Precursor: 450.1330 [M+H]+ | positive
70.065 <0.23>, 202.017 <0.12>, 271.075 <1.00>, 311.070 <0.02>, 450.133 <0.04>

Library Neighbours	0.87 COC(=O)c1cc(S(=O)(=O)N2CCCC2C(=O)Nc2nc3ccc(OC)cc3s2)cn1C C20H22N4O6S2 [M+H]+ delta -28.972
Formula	C20H23N3O7S
Precursor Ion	C20H24N3O7S+
Smiles	COC(=O)c1cc(S(=O)(=O)N2CCCC2C(=O)Nc2ccc3c(c2)OCCO3)cn1C
Instrument	Orbitrap ID-X
Collision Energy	20% (normalized)
